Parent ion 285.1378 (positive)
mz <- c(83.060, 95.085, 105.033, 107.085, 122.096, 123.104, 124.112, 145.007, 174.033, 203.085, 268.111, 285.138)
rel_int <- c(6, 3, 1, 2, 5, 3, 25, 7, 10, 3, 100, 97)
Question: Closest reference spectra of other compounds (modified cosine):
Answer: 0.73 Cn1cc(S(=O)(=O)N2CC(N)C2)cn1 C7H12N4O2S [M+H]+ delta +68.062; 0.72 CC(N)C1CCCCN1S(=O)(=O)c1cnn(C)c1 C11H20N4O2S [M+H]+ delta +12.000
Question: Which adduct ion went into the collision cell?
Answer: [M+H]+
Question: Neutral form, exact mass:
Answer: 284.1307
Question: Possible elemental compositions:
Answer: C12H20N4O2S (-0.6 ppm), C10H22FN2O4P (+1.4 ppm), C11H24O6S (+4.1 ppm), C9H21FN4O3S (-4.6 ppm), C14H21ClN2O2 (+4.8 ppm); 13 CHNOPSFCl formulas within 5 ppm
Question: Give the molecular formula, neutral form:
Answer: C12H20N4O2S
Question: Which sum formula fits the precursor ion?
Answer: C12H21N4O2S+
Question: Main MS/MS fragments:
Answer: 268.111 C12H18N3O2S+, 174.033 C5H8N3O2S+, 145.007 C4H5N2O2S+, 124.112 C8H14N+, 83.060 C4H7N2+
Question: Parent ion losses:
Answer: H3N (ammonia) to 268.111
Question: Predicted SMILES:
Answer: Cc1[nH]ncc1S(=O)(=O)N1CC2CCCC(N)C2C1
Question: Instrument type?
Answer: Orbitrap ID-X
Question: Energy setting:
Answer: NCE 20%
